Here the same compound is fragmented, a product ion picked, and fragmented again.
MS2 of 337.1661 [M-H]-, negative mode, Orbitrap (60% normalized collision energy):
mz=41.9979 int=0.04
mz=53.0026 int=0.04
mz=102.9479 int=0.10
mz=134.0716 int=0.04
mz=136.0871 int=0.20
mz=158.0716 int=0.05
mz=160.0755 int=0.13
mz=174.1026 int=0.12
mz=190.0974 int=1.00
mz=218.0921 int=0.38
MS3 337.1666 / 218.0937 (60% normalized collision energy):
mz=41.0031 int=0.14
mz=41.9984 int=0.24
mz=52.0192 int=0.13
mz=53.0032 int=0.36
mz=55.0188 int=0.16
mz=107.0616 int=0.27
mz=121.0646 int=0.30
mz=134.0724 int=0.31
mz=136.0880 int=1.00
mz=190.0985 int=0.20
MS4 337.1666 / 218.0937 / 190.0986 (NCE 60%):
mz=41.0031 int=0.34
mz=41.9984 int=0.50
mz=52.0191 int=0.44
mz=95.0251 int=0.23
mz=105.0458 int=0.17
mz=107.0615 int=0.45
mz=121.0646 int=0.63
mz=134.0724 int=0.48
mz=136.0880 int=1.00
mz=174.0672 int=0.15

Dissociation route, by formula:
C19H21N4O2-, minus C8H9N gives C11H12N3O2-, minus CO gives C10H12N3O-
Empirical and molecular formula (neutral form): C19H22N4O2. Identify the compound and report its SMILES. n1c2c(c(NC(=O)C3CC(=O)N(c4ccc(C)cc4)C3)n1C)CCC2.
